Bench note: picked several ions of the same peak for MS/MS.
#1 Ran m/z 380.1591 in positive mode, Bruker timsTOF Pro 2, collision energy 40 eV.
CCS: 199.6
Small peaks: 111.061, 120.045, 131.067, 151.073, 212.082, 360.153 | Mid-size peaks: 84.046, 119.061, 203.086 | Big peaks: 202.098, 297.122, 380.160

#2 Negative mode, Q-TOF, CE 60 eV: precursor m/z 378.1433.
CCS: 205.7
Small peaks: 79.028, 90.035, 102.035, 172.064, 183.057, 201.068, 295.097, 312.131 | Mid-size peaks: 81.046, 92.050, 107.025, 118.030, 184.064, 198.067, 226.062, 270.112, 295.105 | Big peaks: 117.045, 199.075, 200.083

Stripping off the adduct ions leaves 379.1518 from 380.1591 as [M+H]+, 379.1506 from 378.1433 as [M-H]-.
Top-ranked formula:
C19H20F3N3O2
Fragment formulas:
from the [M-H]- precursor, 270.112 C14H15F3NO-, 200.083 C11H10N3O-, 184.064 C11H8N2O-, 107.025 C5H3N2O-, 92.050 C6H6N-
Predicted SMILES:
Cc1cc(=O)[nH]c(-c2ccc(NC(=O)C3CCCC(C(F)(F)F)C3)cc2)n1
